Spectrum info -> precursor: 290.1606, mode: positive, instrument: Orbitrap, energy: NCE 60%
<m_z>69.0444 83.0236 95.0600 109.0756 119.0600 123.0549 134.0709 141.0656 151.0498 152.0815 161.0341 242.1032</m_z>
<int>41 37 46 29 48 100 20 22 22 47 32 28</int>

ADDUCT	[M+H]+
FORMULA	C14H19N5O2
RDBE	8
GROUPS	methoxy, pyrazole, pyrimidine
SMILES	COc1cc(C)nc(N2CC(OC)(c3ccnn3C)C2)n1
